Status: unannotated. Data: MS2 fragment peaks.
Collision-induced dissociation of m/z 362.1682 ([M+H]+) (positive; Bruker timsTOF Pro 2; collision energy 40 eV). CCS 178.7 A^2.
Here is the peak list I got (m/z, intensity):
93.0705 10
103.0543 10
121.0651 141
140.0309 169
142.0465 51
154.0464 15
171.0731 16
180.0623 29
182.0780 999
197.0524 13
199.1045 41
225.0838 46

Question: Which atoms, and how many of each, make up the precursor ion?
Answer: C19H22F2N3O2+
Question: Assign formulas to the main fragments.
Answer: 225.0838 C11H11F2N2O+; 182.0780 C10H10F2N+; 142.0465 C7H6F2N+; 140.0309 C7H4F2N+; 121.0651 C8H9O+
Question: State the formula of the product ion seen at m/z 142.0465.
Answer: C7H6F2N+
Question: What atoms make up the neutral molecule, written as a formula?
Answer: C19H21F2N3O2
Question: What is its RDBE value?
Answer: 10
Question: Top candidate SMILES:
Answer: O=C(NCCc1cccc(O)c1)NC1CCN(c2c(F)cccc2F)C1
